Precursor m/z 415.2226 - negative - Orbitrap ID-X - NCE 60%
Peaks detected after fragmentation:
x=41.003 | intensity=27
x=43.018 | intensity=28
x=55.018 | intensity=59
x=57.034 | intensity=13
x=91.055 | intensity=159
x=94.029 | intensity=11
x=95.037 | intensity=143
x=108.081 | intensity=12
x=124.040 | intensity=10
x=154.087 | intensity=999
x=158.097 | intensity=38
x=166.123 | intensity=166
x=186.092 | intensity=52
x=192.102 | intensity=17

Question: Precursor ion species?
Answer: [M-H]-
Question: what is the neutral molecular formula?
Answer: C23H32N2O5
Question: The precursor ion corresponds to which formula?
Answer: C23H31N2O5-
Question: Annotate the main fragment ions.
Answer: 186.092 C12H12NO-, 166.123 C10H16NO-, 158.097 C11H12N-, 154.087 C8H12NO2-, 95.037 C5H5NO-, 91.055 C7H7-, 55.018 C3H3O-
Question: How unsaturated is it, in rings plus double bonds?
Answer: 9
Question: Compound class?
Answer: Amino acids, peptides, and analogues
Question: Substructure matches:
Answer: carboxylic acid; ester; amide; secondary amine; benzene ring; pyrrolidine
Question: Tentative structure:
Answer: CCOC(=O)C(CCc1ccccc1)NC(C)C(=O)N1C(C(=O)O)CC2CCCC21
Question: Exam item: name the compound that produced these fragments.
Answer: Ramipril (Altace)
